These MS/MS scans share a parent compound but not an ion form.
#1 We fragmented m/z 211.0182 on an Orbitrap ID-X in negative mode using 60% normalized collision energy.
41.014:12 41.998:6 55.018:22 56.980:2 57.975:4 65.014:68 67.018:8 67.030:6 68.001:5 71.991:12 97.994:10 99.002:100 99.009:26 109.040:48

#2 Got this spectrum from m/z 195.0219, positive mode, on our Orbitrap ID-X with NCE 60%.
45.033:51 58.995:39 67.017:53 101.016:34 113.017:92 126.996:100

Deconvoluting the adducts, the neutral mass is 212.0255 from 211.0182 as [M-H]-, 212.0252 from 195.0219 as [M+H-H2O]+.
formula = C8H8N2O3S
fragments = from the [M+H-H2O]+ precursor, 126.996 C4H3N2OS+, 113.017 C4H5N2S+, 101.016 C3H5N2S+, 67.017 C4H3O+, 45.033 C2H5O+
smiles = O=C(O)C1CC(=O)N(c2nccs2)C1
